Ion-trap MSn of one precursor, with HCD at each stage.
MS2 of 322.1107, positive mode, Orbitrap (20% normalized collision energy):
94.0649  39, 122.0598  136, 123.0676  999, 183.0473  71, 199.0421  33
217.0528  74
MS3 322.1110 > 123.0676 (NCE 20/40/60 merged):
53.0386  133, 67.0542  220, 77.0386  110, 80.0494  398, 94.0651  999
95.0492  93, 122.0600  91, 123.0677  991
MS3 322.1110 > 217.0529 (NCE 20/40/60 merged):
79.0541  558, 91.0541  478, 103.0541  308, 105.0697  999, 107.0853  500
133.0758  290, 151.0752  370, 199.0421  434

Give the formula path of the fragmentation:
C16H20NO4S+ -(C9H11O3S)-> C7H9NO+
ADDUCT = [M+H-H2O]+
FORMULA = C16H21NO5S
SMILES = O=S(=O)(NCC(C)(O)c1ccco1)c1cc(C)c(C)cc1OC
